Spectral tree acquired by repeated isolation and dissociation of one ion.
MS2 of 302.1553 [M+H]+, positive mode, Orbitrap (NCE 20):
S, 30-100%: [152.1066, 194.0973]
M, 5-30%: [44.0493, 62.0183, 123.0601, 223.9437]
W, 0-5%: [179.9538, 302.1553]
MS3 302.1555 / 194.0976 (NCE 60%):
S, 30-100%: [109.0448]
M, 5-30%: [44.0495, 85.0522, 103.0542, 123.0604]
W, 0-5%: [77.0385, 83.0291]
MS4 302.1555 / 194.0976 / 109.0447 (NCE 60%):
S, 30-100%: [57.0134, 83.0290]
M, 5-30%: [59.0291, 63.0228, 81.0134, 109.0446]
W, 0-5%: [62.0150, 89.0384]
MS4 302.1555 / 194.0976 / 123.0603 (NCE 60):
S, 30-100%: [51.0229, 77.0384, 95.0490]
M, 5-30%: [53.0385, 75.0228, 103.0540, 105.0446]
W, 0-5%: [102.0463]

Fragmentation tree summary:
C18H21FNO2+, minus C7H8O gives C11H13FNO+, minus C4H7NO gives C7H6F+
C18H21FNO2+, minus C7H8O gives C11H13FNO+, minus C3H5NO gives C8H8F+
FORMULA: C18H20FNO2
SMILES: c1cccc(F)c1CCC(=O)NCCOc1ccc(C)cc1
